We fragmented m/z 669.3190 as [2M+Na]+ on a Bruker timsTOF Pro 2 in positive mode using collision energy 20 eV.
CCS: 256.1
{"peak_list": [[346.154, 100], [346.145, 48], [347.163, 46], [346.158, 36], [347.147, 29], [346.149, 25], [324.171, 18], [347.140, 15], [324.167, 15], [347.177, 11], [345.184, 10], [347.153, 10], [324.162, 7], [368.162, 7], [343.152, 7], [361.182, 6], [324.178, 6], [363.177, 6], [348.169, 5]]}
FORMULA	C19H21N3O2
PRECURSOR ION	C38H42N6NaO4+
